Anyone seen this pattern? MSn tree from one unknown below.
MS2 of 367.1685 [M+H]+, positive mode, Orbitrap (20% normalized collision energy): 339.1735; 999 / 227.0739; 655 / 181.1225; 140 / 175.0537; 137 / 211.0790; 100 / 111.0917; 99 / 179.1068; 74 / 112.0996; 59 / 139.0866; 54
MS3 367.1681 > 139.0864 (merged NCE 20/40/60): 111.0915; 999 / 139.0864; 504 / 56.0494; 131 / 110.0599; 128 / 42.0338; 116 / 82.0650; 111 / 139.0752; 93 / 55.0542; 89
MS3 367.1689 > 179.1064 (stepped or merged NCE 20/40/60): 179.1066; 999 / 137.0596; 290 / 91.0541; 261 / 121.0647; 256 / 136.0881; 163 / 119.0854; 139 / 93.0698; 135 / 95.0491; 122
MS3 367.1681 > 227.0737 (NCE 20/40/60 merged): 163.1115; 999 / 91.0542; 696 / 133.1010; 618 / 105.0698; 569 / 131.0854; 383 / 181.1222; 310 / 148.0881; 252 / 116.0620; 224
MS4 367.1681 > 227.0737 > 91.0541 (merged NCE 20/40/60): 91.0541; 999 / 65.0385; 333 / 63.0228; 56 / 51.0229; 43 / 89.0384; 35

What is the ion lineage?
C18H27N2O4S+ -(C11H16O3S)-> C7H11N2O+
C18H27N2O4S+ -(C7H12N2O)-> C11H15O3S+ -(C4H8O3S)-> C7H7+
From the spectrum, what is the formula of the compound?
C18H26N2O4S
Molecular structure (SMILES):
COc1cc(C)c(S(=O)(=O)N2CCN(C3CC3)C(=O)C2)cc1C(C)C
